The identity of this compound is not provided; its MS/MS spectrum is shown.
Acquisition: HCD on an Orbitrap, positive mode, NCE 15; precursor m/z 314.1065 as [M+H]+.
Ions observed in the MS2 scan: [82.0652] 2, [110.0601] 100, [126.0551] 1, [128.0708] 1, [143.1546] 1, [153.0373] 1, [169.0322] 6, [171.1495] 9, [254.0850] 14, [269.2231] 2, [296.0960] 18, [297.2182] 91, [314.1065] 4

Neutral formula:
C14H19NO5S
Resolved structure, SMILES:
Cc1ccc(S(=O)(=O)N2CCOC(CC(=O)O)C2)cc1C
